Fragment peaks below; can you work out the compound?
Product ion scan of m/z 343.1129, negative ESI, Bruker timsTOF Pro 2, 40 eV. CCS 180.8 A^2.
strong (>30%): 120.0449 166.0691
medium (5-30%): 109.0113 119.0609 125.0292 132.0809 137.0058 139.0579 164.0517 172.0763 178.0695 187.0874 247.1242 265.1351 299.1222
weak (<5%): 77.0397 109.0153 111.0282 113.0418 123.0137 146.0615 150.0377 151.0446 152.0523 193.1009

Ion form [M-H]-; neutral M computed as 343.1129 + 1.0073 = 344.1202.
Formula: C18H20N2O3S, +2.1 ppm, RDBE 10 (one of 81 candidates at 10 ppm).
Subformula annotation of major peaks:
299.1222 C17H19N2OS-, loss of carbon dioxide (CO2)
178.0695 C10H12NS-, loss of C8H7NO3
166.0691 C9H12NS-, loss of C9H7NO3
132.0809 C9H10N-, loss of C9H9NO3S
120.0449 C7H6NO-, loss of C11H13NO2S
Substructure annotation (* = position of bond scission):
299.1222 *c1ccc(C(=O)NCCCc2nc3c(s2)CCCC3)cc1
178.0695 *CCCc1nc2c(s1)CCCC2
166.0691 *CCc1nc2c(s1)CCCC2
120.0449 *NC(=O)c1ccc(*)cc1
Taken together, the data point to O=C(O)c1ccc(C(=O)NCCCc2nc3c(s2)CCCC3)cc1 (C18H20N2O3S).
